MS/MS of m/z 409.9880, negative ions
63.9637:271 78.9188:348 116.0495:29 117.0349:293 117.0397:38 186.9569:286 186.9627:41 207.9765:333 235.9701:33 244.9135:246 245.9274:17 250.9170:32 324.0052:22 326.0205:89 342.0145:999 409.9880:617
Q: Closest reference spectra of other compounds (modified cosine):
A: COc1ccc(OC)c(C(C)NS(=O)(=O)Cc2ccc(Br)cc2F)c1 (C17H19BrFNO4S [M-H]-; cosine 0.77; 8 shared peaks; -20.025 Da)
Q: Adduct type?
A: [M-H]-
Q: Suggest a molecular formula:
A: C17H15BrFNO3S
Q: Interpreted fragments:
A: 186.9569 C7H5BrF-; 117.0349 C8H5O-; 78.9188 Br-; 63.9637 O2S-
Q: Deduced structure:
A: CC(NS(=O)(=O)Cc1ccc(Br)cc1F)c1cc2ccccc2o1
Q: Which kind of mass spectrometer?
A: Bruker timsTOF Pro 2
Q: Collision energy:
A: 20/40/60 eV combined
Q: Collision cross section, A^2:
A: 183.0
